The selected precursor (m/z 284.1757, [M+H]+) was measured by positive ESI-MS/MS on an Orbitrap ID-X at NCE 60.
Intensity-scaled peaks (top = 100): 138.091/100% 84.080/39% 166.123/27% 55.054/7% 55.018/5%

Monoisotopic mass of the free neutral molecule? 283.1685. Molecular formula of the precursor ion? C17H22N3O+. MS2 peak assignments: 166.123 C10H16NO+, 138.091 C8H12NO+, 84.080 C5H10N+. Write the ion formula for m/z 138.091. C8H12NO+. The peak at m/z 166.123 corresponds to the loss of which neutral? C7H6N2. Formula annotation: C17H21N3O. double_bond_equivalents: 9. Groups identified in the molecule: amide, benzene ring, pyrrolidine, imidazole. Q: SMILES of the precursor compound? O=C(C1CCC1)N1CCCC1Cn1cnc2ccccc21.
